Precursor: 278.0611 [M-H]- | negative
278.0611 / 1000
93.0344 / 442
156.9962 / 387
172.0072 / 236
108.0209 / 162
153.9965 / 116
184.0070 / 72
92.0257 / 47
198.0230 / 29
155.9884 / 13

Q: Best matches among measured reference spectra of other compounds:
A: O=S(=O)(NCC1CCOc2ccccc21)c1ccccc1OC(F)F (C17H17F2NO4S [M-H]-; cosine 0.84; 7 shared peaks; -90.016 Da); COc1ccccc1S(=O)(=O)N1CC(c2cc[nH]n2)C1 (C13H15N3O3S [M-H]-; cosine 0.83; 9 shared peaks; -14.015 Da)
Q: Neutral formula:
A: C12H13N3O3S
Q: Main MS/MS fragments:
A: 184.0070 C7H6NO3S-, 172.0072 C6H6NO3S-, 156.9962 C6H5O3S-, 153.9965 C6H4NO2S-, 93.0344 C6H5O-
Q: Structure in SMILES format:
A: O=S(=O)(c1ccccc1O)N1CC(c2cc[nH]n2)C1
Q: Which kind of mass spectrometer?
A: Bruker timsTOF Pro 2
Q: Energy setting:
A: stepped 20/40/60 eV
Q: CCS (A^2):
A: 155.3
